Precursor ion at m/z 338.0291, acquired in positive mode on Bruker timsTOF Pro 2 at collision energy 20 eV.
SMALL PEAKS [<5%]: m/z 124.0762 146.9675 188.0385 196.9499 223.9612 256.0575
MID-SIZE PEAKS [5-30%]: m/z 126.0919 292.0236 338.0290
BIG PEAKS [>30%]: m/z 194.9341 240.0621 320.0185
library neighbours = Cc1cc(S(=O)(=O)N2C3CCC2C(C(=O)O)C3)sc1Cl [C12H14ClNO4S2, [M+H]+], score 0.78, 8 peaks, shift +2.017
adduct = [M+H]+
formula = C12H16ClNO4S2
smiles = CCC1C(C(=O)O)CCN1S(=O)(=O)c1cc(C)c(Cl)s1
